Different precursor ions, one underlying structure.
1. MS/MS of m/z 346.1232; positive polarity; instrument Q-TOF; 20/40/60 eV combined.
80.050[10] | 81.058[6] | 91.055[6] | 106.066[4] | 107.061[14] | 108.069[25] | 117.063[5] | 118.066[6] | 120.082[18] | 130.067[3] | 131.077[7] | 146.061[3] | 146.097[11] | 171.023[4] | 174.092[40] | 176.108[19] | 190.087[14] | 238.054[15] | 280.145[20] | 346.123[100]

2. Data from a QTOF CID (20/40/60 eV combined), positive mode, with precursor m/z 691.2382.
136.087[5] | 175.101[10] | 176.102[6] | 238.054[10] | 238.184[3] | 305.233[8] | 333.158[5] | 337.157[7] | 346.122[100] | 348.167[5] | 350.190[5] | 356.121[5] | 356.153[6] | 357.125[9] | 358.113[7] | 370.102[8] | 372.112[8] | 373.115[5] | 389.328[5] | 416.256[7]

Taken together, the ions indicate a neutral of 345.1159 from 346.1232 as [M+H]+, 345.1155 from 691.2382 as [2M+H]+.
Formula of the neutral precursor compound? C17H19N3O3S. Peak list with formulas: from the [2M+H]+ precursor, 346.122 C17H20N3O3S+, 238.054 C11H12NO3S+. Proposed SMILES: N1(c2ccc(S(=O)(=O)Nc3ccc(C)cn3)c(C)c2)CCCC1=O.
